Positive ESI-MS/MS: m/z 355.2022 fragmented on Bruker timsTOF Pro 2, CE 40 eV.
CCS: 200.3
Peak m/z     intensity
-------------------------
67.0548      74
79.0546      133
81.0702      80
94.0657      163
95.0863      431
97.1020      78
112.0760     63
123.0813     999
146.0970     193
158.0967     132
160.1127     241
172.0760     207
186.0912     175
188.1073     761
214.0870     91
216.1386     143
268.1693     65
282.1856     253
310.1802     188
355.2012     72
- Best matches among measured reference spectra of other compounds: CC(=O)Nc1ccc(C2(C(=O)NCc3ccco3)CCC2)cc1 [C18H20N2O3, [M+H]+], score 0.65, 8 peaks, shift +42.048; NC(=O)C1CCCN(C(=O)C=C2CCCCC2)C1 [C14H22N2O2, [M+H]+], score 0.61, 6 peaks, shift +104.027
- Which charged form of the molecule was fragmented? [M+H]+
- Identify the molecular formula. C21H26N2O3
- What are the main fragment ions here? 310.1802 C20H24NO2+; 282.1856 C19H24NO+; 188.1073 C12H14NO+; 172.0760 C11H10NO+; 160.1127 C11H14N+; 146.0970 C10H12N+; 123.0813 C8H11O+; 95.0863 C7H11+
- Loss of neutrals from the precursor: CH3NO (formamide (or NH3 + CO)) to 310.1802
- Please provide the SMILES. CCC1(c2ccc(NC(=O)C3C4CCCCC43)cc2)CCC(=O)NC1=O
